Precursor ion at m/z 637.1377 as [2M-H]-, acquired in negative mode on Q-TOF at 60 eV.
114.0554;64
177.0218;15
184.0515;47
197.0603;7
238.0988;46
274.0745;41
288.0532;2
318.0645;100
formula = C15H14ClN3O3
smiles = [nH]1cc(C(=O)N2CCC(C(=O)O)C2)c(-c2ccccc2Cl)n1
name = 1-[3-(2-chlorophenyl)-1H-pyrazole-4-carbonyl]pyrrolidine-3-carboxylic acid
